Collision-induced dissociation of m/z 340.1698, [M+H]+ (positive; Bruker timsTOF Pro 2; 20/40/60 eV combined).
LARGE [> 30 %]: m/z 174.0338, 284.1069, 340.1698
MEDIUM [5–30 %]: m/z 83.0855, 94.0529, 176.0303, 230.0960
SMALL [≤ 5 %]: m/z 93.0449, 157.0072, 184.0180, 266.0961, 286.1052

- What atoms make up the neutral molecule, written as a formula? C16H25N3O3S
- Predicted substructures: amide, sulfonamide, pyridine
- Output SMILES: CC(C)(C)NS(=O)(=O)c1ccc(NC(=O)C2CCCCC2)nc1
- What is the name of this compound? N-[5-(tert-butylsulfamoyl)pyridin-2-yl]cyclohexanecarboxamide
